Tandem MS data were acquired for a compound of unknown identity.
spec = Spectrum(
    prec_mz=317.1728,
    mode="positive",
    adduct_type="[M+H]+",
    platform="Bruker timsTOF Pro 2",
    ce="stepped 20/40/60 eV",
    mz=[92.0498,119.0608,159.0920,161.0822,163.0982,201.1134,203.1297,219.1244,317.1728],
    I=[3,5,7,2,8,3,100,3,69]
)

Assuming [M+H]+, what neutral mass results? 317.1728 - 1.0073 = 316.1655 Da.
formula_candidates=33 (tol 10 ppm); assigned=C15H20N6O2; error=+2.4 ppm; rdbe=9
Major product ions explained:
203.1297 C11H15N4+, loss of C4H6N2O2
163.0982 C8H11N4+, loss of C7H10N2O2
119.0608 C7H7N2+, loss of C8H14N4O2
Fragment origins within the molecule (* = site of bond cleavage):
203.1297 *C1CN(c2cc(NC3CC3)ncn2)CC1*
Annotation: Cn1cc(OC2CN(c3cc(NC4CC4)ncn3)CC2O)cn1, C15H20N6O2
